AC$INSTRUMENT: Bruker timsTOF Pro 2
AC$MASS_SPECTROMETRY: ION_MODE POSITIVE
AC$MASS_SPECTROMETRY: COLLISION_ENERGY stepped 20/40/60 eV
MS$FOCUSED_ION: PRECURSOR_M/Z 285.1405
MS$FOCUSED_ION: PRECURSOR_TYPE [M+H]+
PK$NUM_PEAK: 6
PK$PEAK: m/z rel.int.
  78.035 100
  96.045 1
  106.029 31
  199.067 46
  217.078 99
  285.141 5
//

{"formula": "C17H17FN2O", "smiles": "C1CCCC1N(C(=O)c1ccccn1)c1ccccc1F"}
